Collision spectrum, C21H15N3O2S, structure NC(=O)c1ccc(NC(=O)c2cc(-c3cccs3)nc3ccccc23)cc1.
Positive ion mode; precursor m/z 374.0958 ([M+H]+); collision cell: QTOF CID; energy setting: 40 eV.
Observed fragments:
121.0289|161;128.0498|22 C9H6N+;210.0378|706 C13H8NS+;211.0450|1000 C13H9NS+;213.0449|86;228.0476|84;237.0487|33 C14H9N2S+;238.0324|969 C14H8NOS+;240.0275|45;331.0906|49 C20H15N2OS+;346.0972|21;357.0698|342 C21H13N2O2S+;359.0683|42;374.0970|187 C21H16N3O2S+
